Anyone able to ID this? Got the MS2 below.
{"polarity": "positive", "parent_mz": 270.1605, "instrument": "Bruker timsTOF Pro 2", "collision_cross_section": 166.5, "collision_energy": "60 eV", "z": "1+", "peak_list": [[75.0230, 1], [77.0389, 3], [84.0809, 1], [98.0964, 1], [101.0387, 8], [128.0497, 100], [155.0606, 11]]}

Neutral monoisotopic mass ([M+H]+): 270.1605 - 1.0073 = 269.1532 Da
Searched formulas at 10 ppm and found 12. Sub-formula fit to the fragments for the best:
C16H19N3O +1.5 ppm, 100%
C8H23N5O3S +3.9 ppm, 90%
C9H16FN9 +7.3 ppm, 21%
Top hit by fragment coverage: C16H19N3O [+1.5 ppm, RDBE 9]
Explaining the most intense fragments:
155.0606 C10H7N2+, loss of C6H13NO
128.0497 C9H6N+, loss of C7H14N2O
77.0389 C6H5+, loss of C10H15N3O; phenyl
Product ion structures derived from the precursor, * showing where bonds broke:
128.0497 *c1ccc2ccccc2n1
What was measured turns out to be O=C(NCCN1CCCC1)c1ccc2ccccc2n1, i.e. C16H19N3O.
